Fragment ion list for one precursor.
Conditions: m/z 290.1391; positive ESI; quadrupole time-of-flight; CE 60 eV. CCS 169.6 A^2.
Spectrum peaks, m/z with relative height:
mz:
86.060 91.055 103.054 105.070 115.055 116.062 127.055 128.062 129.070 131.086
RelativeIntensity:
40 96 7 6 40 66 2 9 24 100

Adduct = [M+H]+
Formula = C16H19NO4
Groups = carboxylic acid; amide; benzene ring; morpholine
Smiles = C(=O)(Cc1ccc2c(c1)CCC2)N1CCOCC1C(=O)O
